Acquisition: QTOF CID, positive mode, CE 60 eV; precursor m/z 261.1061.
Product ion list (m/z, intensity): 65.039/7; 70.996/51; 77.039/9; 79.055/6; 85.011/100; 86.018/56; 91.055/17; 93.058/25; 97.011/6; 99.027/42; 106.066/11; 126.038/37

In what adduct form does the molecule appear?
[M+H]+
Calculate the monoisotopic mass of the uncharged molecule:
260.0983
Which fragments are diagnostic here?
77.039 = phenyl
Empirical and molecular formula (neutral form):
C14H16N2OS
Proposed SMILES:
CCc1csc(CC(=O)Nc2ccc(C)cc2)n1
Name:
2-(4-ethyl-1,3-thiazol-2-yl)-N-(4-methylphenyl)acetamide
